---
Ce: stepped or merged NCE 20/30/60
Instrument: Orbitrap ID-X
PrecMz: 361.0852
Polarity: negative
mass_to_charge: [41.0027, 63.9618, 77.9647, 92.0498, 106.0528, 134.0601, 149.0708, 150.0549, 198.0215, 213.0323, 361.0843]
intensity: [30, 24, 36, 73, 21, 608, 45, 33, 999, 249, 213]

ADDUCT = [M-H]-
FORMULA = C17H18N2O5S
RDBE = 10
SMILES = CC(=O)Nc1ccc(S(=O)(=O)NC(Cc2ccccc2)C(=O)O)cc1
